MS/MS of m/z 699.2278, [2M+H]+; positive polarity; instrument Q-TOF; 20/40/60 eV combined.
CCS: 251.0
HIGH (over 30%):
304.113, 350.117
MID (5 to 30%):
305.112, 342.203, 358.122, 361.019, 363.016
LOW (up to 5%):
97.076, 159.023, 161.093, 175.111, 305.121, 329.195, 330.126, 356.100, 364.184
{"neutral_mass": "349.1096", "precursor_ion": "C32H39N6O8S2+", "fragments": "350.117 C16H20N3O4S+; 97.076 C5H9N2+", "formula": "C16H19N3O4S", "rdbe": "9", "groups": "carboxylic acid; sulfonamide; benzene ring; pyrazole", "name": "2-[(1,5-dimethyl-1H-pyrazol-4-yl)sulfonyl]-5-methyl-1,2,3,4-tetrahydroisoquinoline-1-carboxylic acid", "smiles": "Cc1cccc2c1CCN(S(=O)(=O)c1cnn(C)c1C)C2C(=O)O"}
